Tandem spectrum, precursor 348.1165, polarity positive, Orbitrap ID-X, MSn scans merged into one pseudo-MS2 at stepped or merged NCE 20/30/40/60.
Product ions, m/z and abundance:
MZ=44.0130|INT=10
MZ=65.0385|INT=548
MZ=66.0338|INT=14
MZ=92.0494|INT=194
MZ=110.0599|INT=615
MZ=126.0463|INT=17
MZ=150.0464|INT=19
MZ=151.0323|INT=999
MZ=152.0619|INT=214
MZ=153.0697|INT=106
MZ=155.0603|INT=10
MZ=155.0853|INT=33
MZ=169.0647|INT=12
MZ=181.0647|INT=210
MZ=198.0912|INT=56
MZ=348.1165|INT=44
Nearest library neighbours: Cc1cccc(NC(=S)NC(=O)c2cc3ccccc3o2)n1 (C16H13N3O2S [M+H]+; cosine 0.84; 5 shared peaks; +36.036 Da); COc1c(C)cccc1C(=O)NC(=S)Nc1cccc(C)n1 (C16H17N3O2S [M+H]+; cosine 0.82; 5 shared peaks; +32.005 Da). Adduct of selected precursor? [M+H]+. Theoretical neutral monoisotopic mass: 347.1092. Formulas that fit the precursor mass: C20H17N3OS (0.0 ppm), C12H13N9O4 (+0.5 ppm), C10H15F2N9OS (+1.1 ppm), C10H23FN3O5PS (+3.5 ppm); 43 CHNOPSFCl formulas within 5 ppm. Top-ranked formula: C20H17N3OS. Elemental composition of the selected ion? C20H18N3OS+. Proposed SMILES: Cc1ccnc(NC(=S)NC(=O)c2ccc(-c3ccccc3)cc2)c1. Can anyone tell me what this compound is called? N-[(4-methylpyridin-2-yl)carbamothioyl]biphenyl-4-carboxamide.
